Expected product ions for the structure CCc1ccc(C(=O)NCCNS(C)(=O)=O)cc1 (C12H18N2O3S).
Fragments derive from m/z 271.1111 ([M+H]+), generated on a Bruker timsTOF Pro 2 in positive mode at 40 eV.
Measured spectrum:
strong (>30%): 105.070 [C8H9+] 133.065 [C9H9O+]
medium (5-30%): 77.039 [C6H5+] 79.055 [C6H7+] 103.055 [C8H7+]
